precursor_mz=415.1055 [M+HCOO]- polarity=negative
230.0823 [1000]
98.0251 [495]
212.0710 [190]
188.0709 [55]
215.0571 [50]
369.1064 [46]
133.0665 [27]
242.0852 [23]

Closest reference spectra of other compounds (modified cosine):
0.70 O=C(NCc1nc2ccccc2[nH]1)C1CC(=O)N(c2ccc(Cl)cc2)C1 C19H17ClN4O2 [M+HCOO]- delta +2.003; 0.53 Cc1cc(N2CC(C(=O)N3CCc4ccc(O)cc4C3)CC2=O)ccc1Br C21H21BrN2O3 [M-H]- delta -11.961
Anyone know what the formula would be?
C20H19ClN2O3
Predicted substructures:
amide; lactam; phenol; benzene ring; aryl chloride
Predicted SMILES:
O=C(C1CC(=O)N(c2ccccc2Cl)C1)N1CCc2c(O)cccc2C1
MS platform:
Bruker timsTOF Pro 2
Which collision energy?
40 eV
